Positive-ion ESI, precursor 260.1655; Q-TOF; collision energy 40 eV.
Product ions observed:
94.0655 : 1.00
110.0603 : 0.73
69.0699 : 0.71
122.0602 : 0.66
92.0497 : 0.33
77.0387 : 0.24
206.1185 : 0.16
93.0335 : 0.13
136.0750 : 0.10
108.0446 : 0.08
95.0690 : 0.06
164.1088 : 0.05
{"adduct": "[M+H]+", "formula": "C16H21NO2", "smiles": "O=C(Nc1ccc(OCC2CC2)cc1)C1CCCC1", "name": "N-[4-(cyclopropylmethoxy)phenyl]cyclopentanecarboxamide"}
